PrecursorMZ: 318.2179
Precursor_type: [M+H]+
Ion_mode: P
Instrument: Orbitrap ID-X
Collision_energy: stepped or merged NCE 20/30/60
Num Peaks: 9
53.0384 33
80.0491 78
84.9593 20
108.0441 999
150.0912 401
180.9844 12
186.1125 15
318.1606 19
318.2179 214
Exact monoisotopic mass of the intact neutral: 317.2103
Molecular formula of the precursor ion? C18H28N3O2+
Molecular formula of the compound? C18H27N3O2
In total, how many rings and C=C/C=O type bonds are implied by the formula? 7
functional_groups: amide, tertiary amine, pyridine, pyrrolidine
Enter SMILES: CCCOc1ccc(CN2CCC(NC(=O)C3CCC3)C2)cn1
Library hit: N-{1-[(6-PROPOXYPYRIDIN-3-YL)METHYL]PYRROLIDIN-3-YL}CYCLOBUTANECARBOXAMIDE
